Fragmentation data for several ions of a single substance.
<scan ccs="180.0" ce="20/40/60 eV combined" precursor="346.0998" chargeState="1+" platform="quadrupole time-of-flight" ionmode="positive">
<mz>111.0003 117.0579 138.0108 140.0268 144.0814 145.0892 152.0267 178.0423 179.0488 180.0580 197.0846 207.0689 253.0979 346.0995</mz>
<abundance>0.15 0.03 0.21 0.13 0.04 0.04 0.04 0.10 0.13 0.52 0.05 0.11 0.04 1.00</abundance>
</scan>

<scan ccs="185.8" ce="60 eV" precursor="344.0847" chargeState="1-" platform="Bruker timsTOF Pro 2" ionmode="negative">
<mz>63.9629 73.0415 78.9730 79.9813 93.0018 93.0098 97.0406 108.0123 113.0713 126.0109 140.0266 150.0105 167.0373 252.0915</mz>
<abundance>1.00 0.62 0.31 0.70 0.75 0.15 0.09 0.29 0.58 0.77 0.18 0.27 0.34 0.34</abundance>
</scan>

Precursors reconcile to 345.0925 from 346.0998 as [M+H]+; 345.0920 from 344.0847 as [M-H]-.
Question: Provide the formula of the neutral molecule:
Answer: C14H20ClN3O3S
Question: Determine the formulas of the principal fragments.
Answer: from the [M+H]+ precursor, 180.0580 C10H11ClN+, 179.0488 C5H11N2O3S+, 140.0268 C7H7ClN+, 138.0108 C7H5ClN+, 111.0003 C6H4Cl+
Question: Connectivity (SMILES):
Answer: CCS(=O)(=O)NCC(=O)NC1CCN(c2cccc(Cl)c2)C1
